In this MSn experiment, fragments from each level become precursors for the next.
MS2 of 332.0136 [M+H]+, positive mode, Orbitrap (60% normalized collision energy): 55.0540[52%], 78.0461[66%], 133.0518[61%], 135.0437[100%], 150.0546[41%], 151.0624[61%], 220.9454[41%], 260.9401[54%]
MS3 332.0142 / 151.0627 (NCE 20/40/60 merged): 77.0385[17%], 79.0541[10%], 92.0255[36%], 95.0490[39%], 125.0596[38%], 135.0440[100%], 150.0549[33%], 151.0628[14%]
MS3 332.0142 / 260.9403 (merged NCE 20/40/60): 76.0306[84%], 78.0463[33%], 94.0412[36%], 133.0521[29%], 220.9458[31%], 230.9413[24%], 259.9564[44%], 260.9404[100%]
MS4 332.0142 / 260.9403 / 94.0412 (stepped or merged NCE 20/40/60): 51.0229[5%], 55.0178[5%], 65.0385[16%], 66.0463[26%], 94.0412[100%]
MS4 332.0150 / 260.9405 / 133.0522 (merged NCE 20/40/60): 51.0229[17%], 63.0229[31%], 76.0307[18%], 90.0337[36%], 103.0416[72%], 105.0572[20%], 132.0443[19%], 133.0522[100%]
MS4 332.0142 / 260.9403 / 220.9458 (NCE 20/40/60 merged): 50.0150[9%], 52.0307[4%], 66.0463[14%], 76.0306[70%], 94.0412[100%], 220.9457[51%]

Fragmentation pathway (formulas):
C12H15INO2+, minus C4H6I gives C8H9NO2+
C12H15INO2+, minus C4H9N gives C8H6IO2+, minus C2O gives C6H6IO+
Formula: C12H14INO2
Smiles: N1=C(c2cccc(OC)c2I)OCC1(C)C
